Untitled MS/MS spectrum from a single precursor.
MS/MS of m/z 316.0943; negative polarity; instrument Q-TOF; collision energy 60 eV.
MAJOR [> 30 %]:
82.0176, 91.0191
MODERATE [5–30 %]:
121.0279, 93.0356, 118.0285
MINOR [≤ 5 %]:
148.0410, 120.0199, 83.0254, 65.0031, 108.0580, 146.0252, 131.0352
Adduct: [M-H]-
Formula: C15H15N3O5
Groups: amide, benzene ring, pyrazole
Name: N-[(3S,4S)-4-(1H-pyrazol-4-yloxy)oxolan-3-yl]-1,3-dioxaindane-5-carboxamide
Smiles: n1cc(OC2COCC2NC(=O)c2ccc3c(c2)OCO3)c[nH]1
